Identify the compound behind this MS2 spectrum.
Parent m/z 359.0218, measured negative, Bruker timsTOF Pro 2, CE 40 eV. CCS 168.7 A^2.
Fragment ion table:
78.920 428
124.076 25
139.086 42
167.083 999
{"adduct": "[M-H]-", "formula": "C14H15BrF2N2O2", "smiles": "NC(=O)C1CCCCC1NC(=O)c1cc(F)c(F)cc1Br"}
